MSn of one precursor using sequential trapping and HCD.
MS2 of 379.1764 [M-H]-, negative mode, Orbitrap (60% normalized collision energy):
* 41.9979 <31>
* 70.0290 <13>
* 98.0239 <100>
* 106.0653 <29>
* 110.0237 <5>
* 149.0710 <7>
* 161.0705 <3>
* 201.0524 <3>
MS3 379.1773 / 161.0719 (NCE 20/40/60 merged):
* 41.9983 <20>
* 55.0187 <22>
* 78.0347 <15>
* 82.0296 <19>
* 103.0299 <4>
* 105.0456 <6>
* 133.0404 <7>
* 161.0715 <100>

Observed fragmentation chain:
C21H23N4O3-, minus C12H14N2O2 gives C9H9N2O-
Chemical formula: C21H24N4O3. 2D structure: O=C(CCNC(=O)C1CC(=O)N(Cc2ccccc2)C1)NCc1cccnc1.
